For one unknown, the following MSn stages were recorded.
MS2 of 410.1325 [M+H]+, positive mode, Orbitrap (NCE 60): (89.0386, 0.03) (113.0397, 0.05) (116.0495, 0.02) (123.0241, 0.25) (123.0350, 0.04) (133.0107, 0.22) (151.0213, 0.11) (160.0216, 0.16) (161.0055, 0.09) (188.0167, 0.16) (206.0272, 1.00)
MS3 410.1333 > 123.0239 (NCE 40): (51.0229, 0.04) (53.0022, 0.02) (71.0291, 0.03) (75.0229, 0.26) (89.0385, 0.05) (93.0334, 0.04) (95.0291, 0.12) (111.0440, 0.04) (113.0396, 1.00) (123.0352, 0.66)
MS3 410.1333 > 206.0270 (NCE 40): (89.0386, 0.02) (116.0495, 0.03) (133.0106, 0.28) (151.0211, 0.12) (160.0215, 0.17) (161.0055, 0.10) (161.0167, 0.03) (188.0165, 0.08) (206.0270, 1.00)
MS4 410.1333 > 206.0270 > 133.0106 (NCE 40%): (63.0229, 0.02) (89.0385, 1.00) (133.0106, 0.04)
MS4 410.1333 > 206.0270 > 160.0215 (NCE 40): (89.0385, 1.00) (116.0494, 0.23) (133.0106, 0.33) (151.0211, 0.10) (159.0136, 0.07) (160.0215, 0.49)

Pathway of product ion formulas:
C22H21FN3O2S+ -(C15H17N3OS)-> C7H4FO+
Provide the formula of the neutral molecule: C22H20FN3O2S. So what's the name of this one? 1-(3-fluorobenzoyl)-4-(5-phenyl-1,3-thiazole-4-carbonyl)-1,4-diazepane. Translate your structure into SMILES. O=C(c1cccc(F)c1)N1CCCN(C(=O)c2ncsc2-c2ccccc2)CC1.
